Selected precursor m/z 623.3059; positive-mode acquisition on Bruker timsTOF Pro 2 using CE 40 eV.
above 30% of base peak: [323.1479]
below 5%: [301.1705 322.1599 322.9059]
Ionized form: [2M+Na]+. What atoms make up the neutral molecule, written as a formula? C16H20N4O2. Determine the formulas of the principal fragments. 323.1479 C16H20N4NaO2+.
